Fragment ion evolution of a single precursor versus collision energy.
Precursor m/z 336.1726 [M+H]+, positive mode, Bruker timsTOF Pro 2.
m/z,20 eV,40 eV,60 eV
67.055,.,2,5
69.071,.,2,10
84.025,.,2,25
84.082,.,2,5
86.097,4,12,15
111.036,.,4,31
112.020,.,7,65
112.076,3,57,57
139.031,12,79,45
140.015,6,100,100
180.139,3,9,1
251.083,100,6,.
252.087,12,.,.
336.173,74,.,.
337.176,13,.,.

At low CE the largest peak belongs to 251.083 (C12H12FN2O3+); by high CE, 140.015 (C6H3FNO2+) is largest.
Fragments	251.083 C12H12FN2O3+, 140.015 C6H3FNO2+, 139.031 C6H4FN2O+, 112.076 C6H10NO+, 112.020 C5H3FNO+, 111.036 C5H4FN2+, 86.097 C5H12N+, 84.025 C4H3FN+
Formula	C17H22FN3O3
Smiles	O=C(NC1CCC(C(=O)N2CCCCC2)C1)c1cc(F)cnc1O
